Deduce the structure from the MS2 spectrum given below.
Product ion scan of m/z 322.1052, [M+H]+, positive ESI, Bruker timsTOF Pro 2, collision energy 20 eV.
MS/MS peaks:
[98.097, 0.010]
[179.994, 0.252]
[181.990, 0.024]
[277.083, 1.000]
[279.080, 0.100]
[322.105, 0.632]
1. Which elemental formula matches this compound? C15H19N3OS2
2. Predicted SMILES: CC1(C(N)=O)CCCCN1Cc1csc(-c2ccsc2)n1
3. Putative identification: 2-methyl-1-{[2-(thiophen-3-yl)-1,3-thiazol-4-yl]methyl}piperidine-2-carboxamide
